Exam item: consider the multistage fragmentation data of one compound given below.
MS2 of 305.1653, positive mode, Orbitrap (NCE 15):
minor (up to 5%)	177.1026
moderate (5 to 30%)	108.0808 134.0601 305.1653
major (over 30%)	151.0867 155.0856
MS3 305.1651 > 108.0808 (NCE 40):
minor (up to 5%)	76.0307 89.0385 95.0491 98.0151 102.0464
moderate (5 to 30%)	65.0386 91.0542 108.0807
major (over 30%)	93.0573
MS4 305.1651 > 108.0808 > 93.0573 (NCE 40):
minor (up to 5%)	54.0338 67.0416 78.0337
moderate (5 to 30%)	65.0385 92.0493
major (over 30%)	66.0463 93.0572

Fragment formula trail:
C20H21N2O+ -(C13H11NO)-> C7H10N+ -(CH3)-> C6H7N+
adduct: [M+H]+
formula: C20H20N2O
smiles: Cc1ccc(N)cc1C(=O)NC(C)c1cccc2ccccc12
